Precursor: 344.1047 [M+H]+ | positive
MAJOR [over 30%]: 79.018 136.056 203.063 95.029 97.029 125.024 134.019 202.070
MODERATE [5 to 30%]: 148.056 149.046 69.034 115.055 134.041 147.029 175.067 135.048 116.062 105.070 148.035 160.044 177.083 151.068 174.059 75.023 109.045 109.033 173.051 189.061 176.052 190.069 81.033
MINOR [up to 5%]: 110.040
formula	C17H14FN3O4
precursor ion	C17H15FN3O4+
fragments	203.063 C11H8FN2O+, 95.029 C6H4F+, 79.018 C5H3O+
smiles	Cc1c(C(=O)NCc2ccc(C(=O)O)o2)cnn1-c1ccc(F)cc1
instrument	Bruker timsTOF Pro 2
collision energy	60 eV
ccs	179.5
